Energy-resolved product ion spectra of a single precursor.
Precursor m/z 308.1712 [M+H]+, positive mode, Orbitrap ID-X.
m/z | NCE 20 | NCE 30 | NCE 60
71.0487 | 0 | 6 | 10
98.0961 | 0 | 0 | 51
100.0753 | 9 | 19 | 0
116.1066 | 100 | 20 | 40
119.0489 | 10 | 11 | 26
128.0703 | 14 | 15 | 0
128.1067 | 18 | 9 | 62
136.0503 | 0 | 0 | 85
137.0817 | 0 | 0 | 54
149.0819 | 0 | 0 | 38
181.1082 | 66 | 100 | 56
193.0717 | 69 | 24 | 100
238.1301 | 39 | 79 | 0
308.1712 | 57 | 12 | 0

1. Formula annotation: C14H21N5O3
2. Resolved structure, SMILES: CCCC(=O)NCC(=O)Nc1cnc(N2CCOCC2)nc1
